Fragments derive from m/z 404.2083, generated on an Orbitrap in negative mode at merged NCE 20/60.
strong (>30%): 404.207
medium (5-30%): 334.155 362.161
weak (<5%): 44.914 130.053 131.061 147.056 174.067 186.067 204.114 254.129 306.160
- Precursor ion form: [M-H]-
- Identify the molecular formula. C23H27N5O2
- What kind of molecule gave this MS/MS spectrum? Organoheterocyclic compounds > Piperidines > N-acylpiperidines
- Propose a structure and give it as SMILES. Cc1nc2ccc(C(=O)N3CCC4(CC3)CC(=O)c3c(cnn3C(C)C)C4)cc2[nH]1
